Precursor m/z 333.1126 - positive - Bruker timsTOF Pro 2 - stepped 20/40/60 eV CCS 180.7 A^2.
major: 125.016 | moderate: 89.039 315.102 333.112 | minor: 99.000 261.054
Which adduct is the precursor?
[M+H]+
What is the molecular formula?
C16H17ClN4O2
Give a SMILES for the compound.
CC(C)(O)Cn1cnc2c(cnn2Cc2ccc(Cl)cc2)c1=O
